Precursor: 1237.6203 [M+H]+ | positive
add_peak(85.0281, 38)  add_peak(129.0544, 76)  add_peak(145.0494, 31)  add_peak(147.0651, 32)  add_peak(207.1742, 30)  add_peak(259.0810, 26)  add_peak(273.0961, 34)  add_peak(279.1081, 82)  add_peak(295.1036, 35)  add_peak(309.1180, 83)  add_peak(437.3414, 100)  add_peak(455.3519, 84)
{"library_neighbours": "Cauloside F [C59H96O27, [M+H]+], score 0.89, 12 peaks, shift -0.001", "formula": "C59H96O27", "fragments": "309.1180 C12H21O9+; 279.1081 C11H19O8+; 273.0961 C12H17O7+; 259.0810 C11H15O7+; 147.0651 C6H11O4+; 145.0494 C6H9O4+; 129.0544 C6H9O3+; 85.0281 C4H5O2+", "np_class": "Terpenoids > Triterpenoids", "smiles": "C1CC2(C)C(=CCC3C4(C)CCC(OC5OCC(O)C(OC6OC(CO)C(O)C(O)C6O)C5O)C(C)(CO)C4CCC32C)C2CC(C)(C)CCC12C(=O)OC1OC(COC2OC(CO)C(OC3OC(C)C(O)C(O)C3O)C(O)C2O)C(O)C(O)C1O", "name": "leiyemudanoside B", "instrument": "Orbitrap ID-X", "collision_energy": "NCE 20%"}
